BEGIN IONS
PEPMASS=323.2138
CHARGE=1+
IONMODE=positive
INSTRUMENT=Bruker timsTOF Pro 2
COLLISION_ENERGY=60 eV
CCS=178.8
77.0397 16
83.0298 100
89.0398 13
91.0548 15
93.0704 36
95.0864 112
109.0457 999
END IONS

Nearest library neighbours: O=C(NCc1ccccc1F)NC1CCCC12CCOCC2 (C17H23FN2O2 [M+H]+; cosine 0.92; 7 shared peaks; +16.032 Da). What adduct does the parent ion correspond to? [M+H]+. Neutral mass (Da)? 322.2057. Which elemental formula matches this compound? C18H27FN2O2. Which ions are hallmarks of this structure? 109.0457 = fluorobenzyl. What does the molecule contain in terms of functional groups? alcohol, urea, benzene ring, aryl fluoride. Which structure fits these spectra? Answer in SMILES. CC(CCc1cccc(F)c1)NC(=O)NC1CCC(CO)CC1.
